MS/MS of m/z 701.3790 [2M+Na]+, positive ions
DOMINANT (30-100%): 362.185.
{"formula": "C20H25N3O2", "precursor_ion": "C40H50N6NaO4+", "instrument": "Bruker timsTOF Pro 2", "collision_energy": "40 eV", "ccs": "255.7"}
